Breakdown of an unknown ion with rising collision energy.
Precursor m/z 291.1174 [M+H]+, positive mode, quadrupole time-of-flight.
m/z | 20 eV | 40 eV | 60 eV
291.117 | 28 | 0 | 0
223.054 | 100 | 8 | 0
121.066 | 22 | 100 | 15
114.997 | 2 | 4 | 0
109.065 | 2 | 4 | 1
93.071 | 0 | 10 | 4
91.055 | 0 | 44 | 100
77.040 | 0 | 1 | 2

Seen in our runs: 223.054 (C10H11N2O2S+) tops the low-energy scan, 91.055 (C7H7+) tops the high-energy scan.
FORMULA	C15H18N2O2S
SMILES	COc1ccccc1Cc1nnc(SC2CCCC2)o1
